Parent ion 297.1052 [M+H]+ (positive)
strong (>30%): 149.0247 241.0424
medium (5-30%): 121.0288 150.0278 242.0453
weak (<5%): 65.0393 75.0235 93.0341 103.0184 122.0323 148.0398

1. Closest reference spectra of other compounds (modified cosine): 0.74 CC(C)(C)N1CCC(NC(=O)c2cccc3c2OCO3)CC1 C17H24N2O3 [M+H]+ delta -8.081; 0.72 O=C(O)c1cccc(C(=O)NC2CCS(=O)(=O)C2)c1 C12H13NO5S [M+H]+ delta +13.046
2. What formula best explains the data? C14H14F2N2O3
3. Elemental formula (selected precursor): C14H15F2N2O3+
4. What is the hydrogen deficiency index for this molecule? 8
5. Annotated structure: CC(C)(C)OC(=O)c1ccc(-c2nnc(C(F)F)o2)cc1
6. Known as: tert-butyl 4-[5-(difluoromethyl)-1,3,4-oxadiazol-2-yl]benzoate
7. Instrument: Bruker timsTOF Pro 2
8. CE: stepped 20/40/60 eV
9. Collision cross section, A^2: 175.3
